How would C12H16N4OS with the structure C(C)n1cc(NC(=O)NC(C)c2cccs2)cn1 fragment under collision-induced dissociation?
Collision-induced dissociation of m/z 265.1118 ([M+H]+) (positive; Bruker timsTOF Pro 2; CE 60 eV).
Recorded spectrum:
67.0540 (9), 68.0492 (2), 77.0383 (22), 78.0457 (9), 82.0397 (25), 85.0103 (4), 95.0604 (8), 110.0348 (100), 111.0266 (41), 138.0659 (16)
CCS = 164.5
